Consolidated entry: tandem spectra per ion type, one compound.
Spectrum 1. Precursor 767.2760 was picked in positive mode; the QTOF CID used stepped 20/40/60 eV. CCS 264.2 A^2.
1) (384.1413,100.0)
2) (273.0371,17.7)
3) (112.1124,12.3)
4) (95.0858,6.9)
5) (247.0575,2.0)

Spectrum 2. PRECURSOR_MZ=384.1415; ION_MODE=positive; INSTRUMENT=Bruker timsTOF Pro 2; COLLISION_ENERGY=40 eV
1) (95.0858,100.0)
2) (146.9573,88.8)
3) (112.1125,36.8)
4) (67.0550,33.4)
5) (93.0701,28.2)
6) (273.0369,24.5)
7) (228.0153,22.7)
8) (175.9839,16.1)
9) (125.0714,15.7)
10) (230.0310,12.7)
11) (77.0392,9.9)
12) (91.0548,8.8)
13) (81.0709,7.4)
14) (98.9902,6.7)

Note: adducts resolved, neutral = 383.1344 from 767.2760 as [2M+H]+; 383.1342 from 384.1415 as [M+H]+.
{"formula": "C17H25N3O3S2", "fragments": "from the [2M+H]+ precursor, 384.1413 C17H26N3O3S2+; 112.1124 C7H14N+; 95.0858 C7H11+", "smiles": "O=C(NCC1CCN(S(=O)(=O)c2cccs2)C1)N1CC(CC2CC2)C1", "name": "3-(cyclopropylmethyl)-N-{[1-(thiophene-2-sulfonyl)pyrrolidin-3-yl]methyl}azetidine-1-carboxamide"}
